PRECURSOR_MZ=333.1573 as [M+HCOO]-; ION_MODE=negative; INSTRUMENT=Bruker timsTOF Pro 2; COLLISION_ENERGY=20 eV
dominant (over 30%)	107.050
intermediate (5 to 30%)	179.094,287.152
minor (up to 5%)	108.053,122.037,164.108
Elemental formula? C15H20N4O2
Calculated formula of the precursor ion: C16H21N4O4-
Functional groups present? urea; benzene ring; pyrazole
Suggested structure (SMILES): Cc1ccccc1OC(C)CNC(=O)Nc1cnn(C)c1
Common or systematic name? 3-(1-methyl-1H-pyrazol-4-yl)-1-[2-(2-methylphenoxy)propyl]urea
